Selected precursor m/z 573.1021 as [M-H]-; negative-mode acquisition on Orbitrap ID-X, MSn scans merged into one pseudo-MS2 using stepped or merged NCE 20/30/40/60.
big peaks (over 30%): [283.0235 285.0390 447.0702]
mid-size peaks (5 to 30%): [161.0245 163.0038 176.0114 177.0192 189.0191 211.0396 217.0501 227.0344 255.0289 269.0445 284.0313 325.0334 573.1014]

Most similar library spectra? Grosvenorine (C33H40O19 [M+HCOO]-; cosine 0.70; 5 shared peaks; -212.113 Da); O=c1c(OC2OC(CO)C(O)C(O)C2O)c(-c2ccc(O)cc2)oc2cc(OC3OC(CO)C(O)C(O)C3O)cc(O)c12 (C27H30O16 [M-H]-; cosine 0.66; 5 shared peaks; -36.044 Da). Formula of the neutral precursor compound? C30H22O12. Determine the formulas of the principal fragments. 447.0702 C24H15O9-; 325.0334 C17H9O7-; 285.0390 C15H9O6-; 283.0235 C15H7O6-; 255.0289 C14H7O5-; 177.0192 C9H5O4-; 176.0114 C9H4O4-; 163.0038 C8H3O4-. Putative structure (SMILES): O=C1Oc2cc(O)c3c(c2C12c1c(O)cc(O)cc1OC2c1ccc(O)c(O)c1)OC(c1ccc(O)c(O)c1)C(O)C3. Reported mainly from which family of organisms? Pinaceae.
